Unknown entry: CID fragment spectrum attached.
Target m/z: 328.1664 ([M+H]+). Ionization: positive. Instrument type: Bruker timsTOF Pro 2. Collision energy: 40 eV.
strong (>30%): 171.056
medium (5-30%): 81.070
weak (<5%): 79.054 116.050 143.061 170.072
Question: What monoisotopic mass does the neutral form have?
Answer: 327.1583
Question: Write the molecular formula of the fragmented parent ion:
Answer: C18H22N3O3+
Question: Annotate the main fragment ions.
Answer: 171.056 C10H7N2O+; 81.070 C6H9+; 79.054 C6H7+
Question: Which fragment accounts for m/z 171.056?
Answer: C10H7N2O+
Question: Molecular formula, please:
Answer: C18H21N3O3
Question: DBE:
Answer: 10
Question: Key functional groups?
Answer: ester, amide, methoxy, benzene ring, imidazole
Question: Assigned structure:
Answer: COC(=O)C1CCC(NC(=O)c2cn(-c3ccccc3)cn2)CC1
